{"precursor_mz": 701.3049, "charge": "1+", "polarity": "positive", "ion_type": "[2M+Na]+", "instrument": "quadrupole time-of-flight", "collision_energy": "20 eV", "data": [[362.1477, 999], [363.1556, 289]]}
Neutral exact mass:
339.1583
Molecular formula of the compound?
C19H21N3O3
Major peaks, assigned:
362.1477 C19H21N3NaO3+
